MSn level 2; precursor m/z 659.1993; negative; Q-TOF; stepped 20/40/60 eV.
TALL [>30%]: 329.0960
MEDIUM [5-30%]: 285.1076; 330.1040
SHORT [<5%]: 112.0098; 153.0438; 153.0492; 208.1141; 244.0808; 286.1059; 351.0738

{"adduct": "[2M-H]-", "formula": "C17H18N2O3S", "precursor_ion": "C34H35N4O6S2-", "fragments": "285.1076 C16H17N2OS-, 153.0492 C7H9N2S-", "groups": "carboxylic acid, amide, benzene ring, thiazole", "smiles": "O=C(CCc1ccc(C(=O)O)cc1)NC(c1nccs1)C1CC1", "name": "4-(2-{[cyclopropyl(1,3-thiazol-2-yl)methyl]carbamoyl}ethyl)benzoic acid"}
